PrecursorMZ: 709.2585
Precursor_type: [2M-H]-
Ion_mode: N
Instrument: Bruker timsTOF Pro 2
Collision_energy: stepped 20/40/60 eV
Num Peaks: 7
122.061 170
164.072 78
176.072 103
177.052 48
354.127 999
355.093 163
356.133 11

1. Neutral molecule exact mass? 355.1332
2. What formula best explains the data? C19H18FN3O3
3. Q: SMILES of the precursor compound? c1(F)ccc(-c2noc(CCCC(=O)Nc3ccc(C)cc3O)n2)cc1
